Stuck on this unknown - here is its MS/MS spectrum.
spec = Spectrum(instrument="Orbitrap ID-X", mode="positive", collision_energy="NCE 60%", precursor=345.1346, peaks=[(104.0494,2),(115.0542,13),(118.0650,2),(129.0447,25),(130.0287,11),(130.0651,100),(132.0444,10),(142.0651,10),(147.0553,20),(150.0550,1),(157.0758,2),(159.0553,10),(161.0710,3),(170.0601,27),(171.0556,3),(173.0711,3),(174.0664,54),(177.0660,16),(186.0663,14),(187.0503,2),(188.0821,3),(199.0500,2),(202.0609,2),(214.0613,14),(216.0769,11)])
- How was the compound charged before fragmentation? [M+H]+
- What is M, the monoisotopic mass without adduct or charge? 344.1273
- Deduce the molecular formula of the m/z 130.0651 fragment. C9H8N+
- Which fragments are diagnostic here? 130.0651 = indolylmethyl (quinolinium)
- Empirical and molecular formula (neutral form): C20H16N4O2
- Notes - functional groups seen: lactam; benzene ring; indole; pyrimidine
- What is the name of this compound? Glyantrypine
- Which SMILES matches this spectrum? O=C1NCc2nc3ccccc3c(=O)n2C1Cc1c[nH]c2ccccc12
- Biological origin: Aspergillus clavatus
